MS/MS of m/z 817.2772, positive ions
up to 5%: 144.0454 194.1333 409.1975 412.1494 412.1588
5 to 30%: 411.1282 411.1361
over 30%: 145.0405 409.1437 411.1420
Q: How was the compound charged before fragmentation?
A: [2M+H]+
Q: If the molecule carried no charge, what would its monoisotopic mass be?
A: 408.1353
Q: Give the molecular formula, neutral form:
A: C22H21ClN4O2
Q: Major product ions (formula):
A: 145.0405 C8H5N2O+
Q: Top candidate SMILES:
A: O=C(c1ccc2[nH]cnc2c1)N1CCN(C(=O)C2(c3cccc(Cl)c3)CC2)CC1
Q: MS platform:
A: Bruker timsTOF Pro 2
Q: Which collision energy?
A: 40 eV
Q: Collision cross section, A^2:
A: 277.8
